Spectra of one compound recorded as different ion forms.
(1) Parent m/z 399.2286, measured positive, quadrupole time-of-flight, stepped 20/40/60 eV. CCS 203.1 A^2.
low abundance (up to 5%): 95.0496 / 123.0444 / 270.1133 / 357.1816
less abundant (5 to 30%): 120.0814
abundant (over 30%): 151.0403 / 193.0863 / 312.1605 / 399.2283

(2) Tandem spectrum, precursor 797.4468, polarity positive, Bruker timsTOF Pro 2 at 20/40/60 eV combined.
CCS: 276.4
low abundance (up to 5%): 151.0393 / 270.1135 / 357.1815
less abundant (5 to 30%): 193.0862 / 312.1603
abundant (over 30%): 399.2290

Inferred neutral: 398.2213 from 399.2286 as [M+H]+, 398.2198 from 797.4468 as [2M+H]+
Question: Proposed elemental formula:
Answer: C23H30N2O4
Question: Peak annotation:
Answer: from the [2M+H]+ precursor, 399.2290 C23H31N2O4+; 312.1603 C19H22NO3+; 270.1135 C16H16NO3+; 193.0862 C11H13O3+; 151.0393 C8H7O3+
Question: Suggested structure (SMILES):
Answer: COc1ccc(C(=O)Nc2cc(CN3CCOCC3)ccc2C)c(OC(C)C)c1
